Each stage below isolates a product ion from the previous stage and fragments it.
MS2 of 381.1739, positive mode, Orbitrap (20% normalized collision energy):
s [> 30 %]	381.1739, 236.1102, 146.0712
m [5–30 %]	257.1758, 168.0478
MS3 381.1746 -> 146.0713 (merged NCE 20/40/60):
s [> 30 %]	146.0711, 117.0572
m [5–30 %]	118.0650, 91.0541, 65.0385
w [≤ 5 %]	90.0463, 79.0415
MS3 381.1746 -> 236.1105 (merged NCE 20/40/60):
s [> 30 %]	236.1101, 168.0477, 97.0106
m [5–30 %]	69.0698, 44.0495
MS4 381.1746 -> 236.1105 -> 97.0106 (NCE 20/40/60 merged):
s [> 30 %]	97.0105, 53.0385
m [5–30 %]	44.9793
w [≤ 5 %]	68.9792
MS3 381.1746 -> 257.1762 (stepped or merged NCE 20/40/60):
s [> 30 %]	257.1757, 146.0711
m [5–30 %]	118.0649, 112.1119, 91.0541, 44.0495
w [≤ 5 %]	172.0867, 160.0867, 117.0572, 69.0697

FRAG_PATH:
C21H25N4OS+ -(C13H17NOS)-> C8H8N3+
C21H25N4OS+ -(C8H7N3)-> C13H18NOS+ -(C8H13NO)-> C5H5S+
C21H25N4OS+ -(C6H4OS)-> C15H21N4+
Precursor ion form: [M+H]+. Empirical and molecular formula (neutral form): C21H24N4OS. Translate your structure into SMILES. O=C(Cc1cccs1)N(CCn1ccc(-c2ccncc2)n1)C1CCCC1.
